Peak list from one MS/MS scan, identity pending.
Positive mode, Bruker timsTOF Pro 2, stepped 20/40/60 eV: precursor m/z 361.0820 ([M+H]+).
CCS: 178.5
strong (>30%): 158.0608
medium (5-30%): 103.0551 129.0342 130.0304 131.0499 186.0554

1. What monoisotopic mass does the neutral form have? 360.0744
2. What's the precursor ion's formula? C18H15F2N2O2S+
3. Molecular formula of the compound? C18H14F2N2O2S
4. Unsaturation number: 12
5. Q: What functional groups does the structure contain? amide; lactam; thioether; benzene ring
6. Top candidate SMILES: C=C1c2ccccc2C(=O)N1CC(=O)Nc1ccc(SC(F)F)cc1
